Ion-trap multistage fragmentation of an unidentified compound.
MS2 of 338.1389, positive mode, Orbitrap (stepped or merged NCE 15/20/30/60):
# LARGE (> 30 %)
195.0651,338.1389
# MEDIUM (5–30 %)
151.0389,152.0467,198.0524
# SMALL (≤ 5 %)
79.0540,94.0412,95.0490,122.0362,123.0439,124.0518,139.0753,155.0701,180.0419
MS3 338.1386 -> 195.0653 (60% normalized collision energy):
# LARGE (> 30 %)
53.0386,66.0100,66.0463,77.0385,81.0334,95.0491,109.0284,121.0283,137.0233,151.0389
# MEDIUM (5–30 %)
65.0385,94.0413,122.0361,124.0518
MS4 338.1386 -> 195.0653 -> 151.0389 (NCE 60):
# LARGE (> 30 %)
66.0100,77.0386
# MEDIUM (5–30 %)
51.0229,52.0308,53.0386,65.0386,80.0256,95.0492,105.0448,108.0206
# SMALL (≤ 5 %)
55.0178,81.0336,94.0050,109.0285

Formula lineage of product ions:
C20H20NO4+ -(C10H9N)-> C10H11O4+ -(C2H4O)-> C8H7O3+
- Which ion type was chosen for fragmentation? [M+H]+
- Deduce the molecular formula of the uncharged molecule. C20H19NO4
- Any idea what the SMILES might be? COc1cc(OC)c(C(=O)Nc2cccc3ccccc23)cc1OC
- Proposed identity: 2,4,5-trimethoxy-N-(1-naphthyl)benzamide
